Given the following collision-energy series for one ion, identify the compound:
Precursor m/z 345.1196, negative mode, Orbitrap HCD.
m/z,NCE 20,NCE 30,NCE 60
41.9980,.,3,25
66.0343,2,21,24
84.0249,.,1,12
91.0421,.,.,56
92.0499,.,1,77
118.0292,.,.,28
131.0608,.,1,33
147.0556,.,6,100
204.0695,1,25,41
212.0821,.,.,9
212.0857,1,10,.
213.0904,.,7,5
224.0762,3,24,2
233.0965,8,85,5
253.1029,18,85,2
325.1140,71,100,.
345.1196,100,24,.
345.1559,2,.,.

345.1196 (C14H19F2N4O2S-) rules the low-energy spectrum, and 147.0556 (C8H7N2O-) rules the high-energy one.
Adduct	[M-H]-
Formula	C14H20F2N4O2S
Smiles	CN=S(=O)(c1ccc(NC(=O)N2CCC(F)(F)C2)cc1)N(C)C
